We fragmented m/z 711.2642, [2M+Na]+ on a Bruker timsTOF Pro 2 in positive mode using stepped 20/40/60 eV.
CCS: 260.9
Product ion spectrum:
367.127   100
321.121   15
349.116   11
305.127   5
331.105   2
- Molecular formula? C18H20N2O5
- Fragmentation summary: 367.127 C18H20N2NaO5+; 349.116 C18H18N2NaO4+; 321.121 C17H18N2NaO3+; 305.127 C17H18N2NaO2+
- Best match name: 2-hydroxy-2-methyl-3-{2-[2-(naphthalen-1-yl)acetamido]acetamido}propanoic acid
- Propose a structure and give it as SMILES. CC(O)(CNC(=O)CNC(=O)Cc1cccc2ccccc12)C(=O)O
